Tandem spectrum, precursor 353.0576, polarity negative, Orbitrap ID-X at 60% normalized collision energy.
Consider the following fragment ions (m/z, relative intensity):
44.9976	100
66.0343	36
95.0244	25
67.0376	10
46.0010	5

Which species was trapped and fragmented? [M+Cl]-. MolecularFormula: C15H15ClN4O2. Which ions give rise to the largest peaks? 66.0343 C4H4N-. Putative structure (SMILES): O=C(Nc1ccc(Cl)cc1)N1CCC(Oc2ccncn2)C1.
